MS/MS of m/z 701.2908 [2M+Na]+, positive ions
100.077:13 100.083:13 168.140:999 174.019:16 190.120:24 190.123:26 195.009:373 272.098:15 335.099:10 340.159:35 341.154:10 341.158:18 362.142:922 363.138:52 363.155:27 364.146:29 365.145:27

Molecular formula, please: C17H25NO4S. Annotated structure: CN(C(=O)CCCOc1ccc(S(C)(=O)=O)cc1)C1CCCC1. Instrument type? Bruker timsTOF Pro 2. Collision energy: 60 eV. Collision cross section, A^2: 241.1.
